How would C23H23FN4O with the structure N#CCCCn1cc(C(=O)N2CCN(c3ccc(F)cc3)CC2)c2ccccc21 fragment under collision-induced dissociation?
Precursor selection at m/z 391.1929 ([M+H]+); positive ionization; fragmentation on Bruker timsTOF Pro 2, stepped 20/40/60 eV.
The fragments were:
116.051 3
143.038 3
144.046 9
211.088 100
391.194 2
CCS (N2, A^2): 197.1
